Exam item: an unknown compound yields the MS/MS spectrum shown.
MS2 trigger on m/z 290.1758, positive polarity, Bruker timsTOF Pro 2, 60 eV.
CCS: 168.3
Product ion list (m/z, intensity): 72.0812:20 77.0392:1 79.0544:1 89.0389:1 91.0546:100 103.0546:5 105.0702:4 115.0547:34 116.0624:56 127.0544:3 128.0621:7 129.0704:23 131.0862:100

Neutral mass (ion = [M+H]+): 290.1758 - 1.0073 = 289.1685 Da.
Elemental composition C17H23NO3 (+2.5 ppm, RDBE 7), picked from 11 formulas within 10 ppm.
Main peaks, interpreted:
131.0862 C10H11+, loss of C7H13NO3
129.0704 C10H9+, loss of C7H15NO3
116.0624 C9H8+, loss of C8H16NO3
115.0547 C9H7+, loss of C8H17NO3
91.0546 C7H7+, loss of C10H17NO3; benzyl/tropylium
Parts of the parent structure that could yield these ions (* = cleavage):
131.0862 *Cc1ccc2c(c1)CCC2
129.0704 *Cc1ccc2c(c1)CCC2
116.0624 *c1ccc2c(c1)CCC2
115.0547 *c1ccc2c(c1)CCC2
Compound: COC(=O)C(NC(=O)Cc1ccc2c(c1)CCC2)C(C)C; Formula: C17H23NO3
